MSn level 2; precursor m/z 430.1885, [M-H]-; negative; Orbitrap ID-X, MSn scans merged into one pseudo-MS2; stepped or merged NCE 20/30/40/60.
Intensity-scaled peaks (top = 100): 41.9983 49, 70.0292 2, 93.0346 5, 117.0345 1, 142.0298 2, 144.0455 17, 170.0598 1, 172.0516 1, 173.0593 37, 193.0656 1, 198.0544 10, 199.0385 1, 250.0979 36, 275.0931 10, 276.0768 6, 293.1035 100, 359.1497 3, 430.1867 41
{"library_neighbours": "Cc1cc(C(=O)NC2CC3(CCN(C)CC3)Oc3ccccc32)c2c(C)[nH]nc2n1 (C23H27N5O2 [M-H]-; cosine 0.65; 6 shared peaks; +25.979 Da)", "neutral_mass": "431.1957", "candidate_formulas": "C24H25N5O3 (+0.1 ppm), C19H25F4N5O2 (+3.1 ppm), C23H29NO7 (+3.2 ppm), C17H36ClFN3O2PS (+4.5 ppm), C16H29F4N5O2S (-4.7 ppm); 59 CHNOPSFCl formulas within 5 ppm", "formula": "C24H25N5O3", "rdbe": "15", "smiles": "C=CC(=O)N1CCCC(n2nc(-c3ccc(Oc4ccccc4)cc3)c(C(N)=O)c2N)C1", "name": "Btk inhibitor 2"}
